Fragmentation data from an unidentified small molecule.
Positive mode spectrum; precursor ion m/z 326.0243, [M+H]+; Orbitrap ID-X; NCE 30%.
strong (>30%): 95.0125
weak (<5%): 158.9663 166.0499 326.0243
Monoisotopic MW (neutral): 325.0176. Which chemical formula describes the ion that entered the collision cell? C14H13ClNO4S+. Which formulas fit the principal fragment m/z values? 95.0125 C5H3O2+. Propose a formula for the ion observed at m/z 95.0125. C5H3O2+. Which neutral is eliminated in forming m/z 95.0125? C9H10ClNO2S. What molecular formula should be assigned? C14H12ClNO4S. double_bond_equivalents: 9. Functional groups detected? amide; sulfone; benzene ring; furan; aryl chloride. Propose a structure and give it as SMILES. c1cc(S(=O)(=O)C2CN(C(=O)c3ccoc3)C2)ccc1Cl.
